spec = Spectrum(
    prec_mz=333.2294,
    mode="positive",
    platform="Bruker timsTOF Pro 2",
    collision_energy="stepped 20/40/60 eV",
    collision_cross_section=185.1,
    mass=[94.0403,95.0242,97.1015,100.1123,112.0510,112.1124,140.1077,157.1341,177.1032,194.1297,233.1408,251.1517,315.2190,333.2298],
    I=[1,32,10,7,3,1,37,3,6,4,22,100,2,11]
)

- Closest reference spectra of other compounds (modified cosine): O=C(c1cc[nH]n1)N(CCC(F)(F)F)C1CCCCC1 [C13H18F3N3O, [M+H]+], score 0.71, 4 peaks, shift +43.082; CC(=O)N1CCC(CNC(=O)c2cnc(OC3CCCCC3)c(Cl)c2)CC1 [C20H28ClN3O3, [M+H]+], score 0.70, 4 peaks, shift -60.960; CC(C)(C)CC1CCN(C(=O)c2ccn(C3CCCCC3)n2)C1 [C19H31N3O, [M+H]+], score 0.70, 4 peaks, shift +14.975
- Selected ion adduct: [M+H]+
- Formulas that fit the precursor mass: C11H28N10S (+0.6 ppm), C18H28N4O2 (+2.7 ppm), C17H33ClN2O2 (-2.8 ppm), C13H29ClN8 (+5.3 ppm), C17H32O6 (+6.7 ppm); 14 CHNOPSFCl formulas within 10 ppm
- Give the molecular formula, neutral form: C18H28N4O2
- Main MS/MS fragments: 251.1517 C12H19N4O2+; 233.1408 C12H17N4O+; 194.1297 C10H16N3O+; 177.1032 C10H13N2O+; 140.1077 C8H14NO+; 100.1123 C6H14N+; 97.1015 C7H13+; 95.0242 C4H3N2O+
- In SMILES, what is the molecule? CCC1(CC)CNC(=O)C1NC(=O)c1ccn(C2CCCCC2)n1
- Exam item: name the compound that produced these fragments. 1-cyclohexyl-N-(4,4-diethyl-2-oxopyrrolidin-3-yl)-1H-pyrazole-3-carboxamide
